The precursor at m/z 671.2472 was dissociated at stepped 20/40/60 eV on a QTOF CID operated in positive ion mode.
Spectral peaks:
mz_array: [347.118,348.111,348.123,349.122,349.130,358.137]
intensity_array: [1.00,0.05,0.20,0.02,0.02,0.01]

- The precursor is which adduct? [2M+Na]+
- Elemental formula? C16H18F2N2O3
